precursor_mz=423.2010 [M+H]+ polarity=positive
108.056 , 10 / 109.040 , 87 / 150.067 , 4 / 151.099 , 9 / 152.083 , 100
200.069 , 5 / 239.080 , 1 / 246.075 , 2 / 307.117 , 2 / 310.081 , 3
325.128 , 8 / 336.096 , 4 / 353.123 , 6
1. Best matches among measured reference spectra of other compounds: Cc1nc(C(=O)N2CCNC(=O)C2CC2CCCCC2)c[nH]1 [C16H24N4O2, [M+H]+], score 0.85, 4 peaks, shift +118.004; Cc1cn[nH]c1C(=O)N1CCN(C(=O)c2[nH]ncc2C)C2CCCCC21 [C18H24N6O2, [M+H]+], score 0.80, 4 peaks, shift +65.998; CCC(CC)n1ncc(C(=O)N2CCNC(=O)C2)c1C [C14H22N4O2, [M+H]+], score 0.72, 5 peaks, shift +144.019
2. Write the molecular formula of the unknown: C21H25F3N4O2
3. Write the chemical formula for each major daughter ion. 353.123 C16H16F3N4O2+, 336.096 C16H13F3N3O2+, 325.128 C15H16F3N4O+, 200.069 C10H9F3N+
4. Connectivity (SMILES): CCC(CC)n1nc(C)cc1C(=O)N1CCNC(=O)C1c1ccc(C(F)(F)F)cc1
5. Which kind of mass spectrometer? Bruker timsTOF Pro 2
6. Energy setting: 40 eV
7. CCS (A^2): 199.2
